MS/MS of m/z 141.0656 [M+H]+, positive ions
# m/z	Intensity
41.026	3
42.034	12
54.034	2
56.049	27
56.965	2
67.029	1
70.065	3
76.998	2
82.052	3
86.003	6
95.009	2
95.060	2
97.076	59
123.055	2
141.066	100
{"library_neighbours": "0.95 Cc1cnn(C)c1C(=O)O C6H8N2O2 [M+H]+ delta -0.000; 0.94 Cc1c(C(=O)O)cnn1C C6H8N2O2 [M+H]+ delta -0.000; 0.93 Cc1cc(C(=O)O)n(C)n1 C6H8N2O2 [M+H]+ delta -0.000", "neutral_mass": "140.0586", "formula": "C6H8N2O2", "precursor_ion": "C6H9N2O2+", "fragments": "97.076 C5H9N2+", "groups": "carboxylic acid; pyrazole", "smiles": "Cc1n[nH]c(C)c1C(=O)O", "instrument": "Orbitrap ID-X, MSn scans merged into one pseudo-MS2", "collision_energy": "NCE 20/30/40/45/60 merged"}
